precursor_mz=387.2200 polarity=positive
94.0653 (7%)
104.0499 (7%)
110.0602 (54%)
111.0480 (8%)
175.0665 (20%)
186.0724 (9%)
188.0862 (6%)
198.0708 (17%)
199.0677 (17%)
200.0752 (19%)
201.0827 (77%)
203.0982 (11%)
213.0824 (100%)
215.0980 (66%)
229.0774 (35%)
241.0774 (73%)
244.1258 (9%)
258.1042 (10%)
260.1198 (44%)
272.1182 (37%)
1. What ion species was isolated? [M+H]+
2. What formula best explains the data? C21H27FN4O2
3. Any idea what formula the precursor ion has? C21H28FN4O2+
4. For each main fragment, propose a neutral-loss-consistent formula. 260.1198 C14H15FN3O+; 241.0774 C14H10FN2O+; 229.0774 C13H10FN2O+; 215.0980 C13H12FN2+; 213.0824 C13H10FN2+; 201.0827 C12H10FN2+; 175.0665 C10H8FN2+; 110.0602 C6H8NO+
5. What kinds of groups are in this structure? amide; lactam; benzene ring; pyrazole; aryl fluoride
6. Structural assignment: CC(C)CCC(=O)NCC1CC(=O)N(C)C1c1cnn(-c2ccc(F)cc2)c1
7. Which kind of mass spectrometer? Bruker timsTOF Pro 2
8. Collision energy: 40 eV
9. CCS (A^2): 204.5
